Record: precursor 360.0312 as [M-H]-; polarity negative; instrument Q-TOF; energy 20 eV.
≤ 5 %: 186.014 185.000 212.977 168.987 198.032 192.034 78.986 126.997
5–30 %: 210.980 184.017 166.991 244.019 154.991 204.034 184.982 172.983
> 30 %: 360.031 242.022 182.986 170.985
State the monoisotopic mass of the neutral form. 361.0387. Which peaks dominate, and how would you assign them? 242.022 C10H9ClNO4-; 210.980 C9H4ClO4-; 184.017 C8H7ClNO2-; 182.986 C8H4ClO3-; 170.985 C7H4ClO3-. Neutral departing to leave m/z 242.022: C4H6O2S. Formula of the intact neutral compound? C14H16ClNO6S. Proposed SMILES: CN(C(=O)COC(=O)c1ccc(Cl)cc1O)C1CCS(=O)(=O)C1.
